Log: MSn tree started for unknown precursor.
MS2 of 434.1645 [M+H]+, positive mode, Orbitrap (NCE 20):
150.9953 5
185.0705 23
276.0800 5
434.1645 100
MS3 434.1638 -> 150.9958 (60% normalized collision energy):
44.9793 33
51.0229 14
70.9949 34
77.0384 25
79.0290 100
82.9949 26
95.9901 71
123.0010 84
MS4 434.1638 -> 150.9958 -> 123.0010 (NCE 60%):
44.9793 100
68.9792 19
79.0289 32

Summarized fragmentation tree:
C23H24N5O2S+ -(C17H21N3O)-> C6H3N2OS+ -(CO)-> C5H3N2S+
Question: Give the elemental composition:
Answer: C23H23N5O2S
Question: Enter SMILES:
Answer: Cn1nc(-c2ccccc2)cc1C(=O)N1CCCC(Cc2nc(-c3ccsc3)no2)C1
